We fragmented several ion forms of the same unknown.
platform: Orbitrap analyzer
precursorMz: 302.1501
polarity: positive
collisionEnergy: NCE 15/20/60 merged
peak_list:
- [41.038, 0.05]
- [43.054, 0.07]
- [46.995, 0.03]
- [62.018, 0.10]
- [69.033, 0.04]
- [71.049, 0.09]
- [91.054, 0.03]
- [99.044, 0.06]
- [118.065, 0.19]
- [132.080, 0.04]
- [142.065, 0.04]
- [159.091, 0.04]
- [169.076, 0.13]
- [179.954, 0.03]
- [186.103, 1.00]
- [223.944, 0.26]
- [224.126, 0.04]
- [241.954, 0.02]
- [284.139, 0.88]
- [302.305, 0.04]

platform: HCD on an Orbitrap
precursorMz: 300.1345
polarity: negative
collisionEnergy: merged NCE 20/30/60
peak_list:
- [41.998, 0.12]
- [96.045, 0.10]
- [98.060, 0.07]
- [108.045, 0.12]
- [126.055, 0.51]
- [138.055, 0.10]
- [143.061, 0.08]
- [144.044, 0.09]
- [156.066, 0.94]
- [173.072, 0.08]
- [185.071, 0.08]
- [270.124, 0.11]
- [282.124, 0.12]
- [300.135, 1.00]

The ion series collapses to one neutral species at 301.1428 from 302.1501 as [M+H]+; 301.1418 from 300.1345 as [M-H]-.
1. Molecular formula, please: C16H19N3O3
2. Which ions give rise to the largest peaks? from the [M+H]+ precursor, 284.139 C16H18N3O2+, 186.103 C11H12N3+, 169.076 C11H9N2+, 118.065 C8H8N+, 71.049 C4H7O+
3. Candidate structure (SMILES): O=C(NCC(O)c1ccc(-n2cccn2)cc1)C1CCOC1
